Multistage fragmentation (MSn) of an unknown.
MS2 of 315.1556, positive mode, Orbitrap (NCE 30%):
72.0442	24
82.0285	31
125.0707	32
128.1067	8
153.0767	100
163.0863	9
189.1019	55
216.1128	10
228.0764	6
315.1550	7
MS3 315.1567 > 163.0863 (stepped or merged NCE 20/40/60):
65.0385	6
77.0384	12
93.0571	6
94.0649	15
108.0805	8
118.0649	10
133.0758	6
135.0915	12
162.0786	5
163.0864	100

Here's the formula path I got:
C15H19N6O2+ -(C6H8N4O)-> C9H11N2O+
Adduct	[M+H]+
Formula	C15H18N6O2
Smiles	Cc1nn(CCNC(=O)c2cn(C)nn2)c(C)c1-c1ccco1
